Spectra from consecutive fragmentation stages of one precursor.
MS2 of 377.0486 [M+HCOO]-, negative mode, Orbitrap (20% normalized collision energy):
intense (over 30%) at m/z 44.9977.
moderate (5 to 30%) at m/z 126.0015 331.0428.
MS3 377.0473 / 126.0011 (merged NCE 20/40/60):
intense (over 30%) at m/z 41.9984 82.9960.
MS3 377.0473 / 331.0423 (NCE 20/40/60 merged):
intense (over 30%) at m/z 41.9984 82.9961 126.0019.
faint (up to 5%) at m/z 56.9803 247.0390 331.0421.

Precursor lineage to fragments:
C16H14ClN4O3S-, minus C11H10ClN3O2 gives C5H4NOS-
C16H14ClN4O3S-, minus CH2O2 gives C15H12ClN4OS-
FORMULA: C15H13ClN4OS
SMILES: O=C(NCc1cn(Cc2ccccc2Cl)nn1)c1cccs1
